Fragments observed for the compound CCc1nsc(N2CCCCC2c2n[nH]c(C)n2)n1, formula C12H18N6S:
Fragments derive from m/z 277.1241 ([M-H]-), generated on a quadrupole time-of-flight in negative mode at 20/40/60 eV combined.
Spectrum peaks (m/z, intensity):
277.125 (100) 128.028 (95) 148.088 (60) 132.056 (10) 190.110 (9) 95.049 (9) 86.007 (6) 136.088 (5)
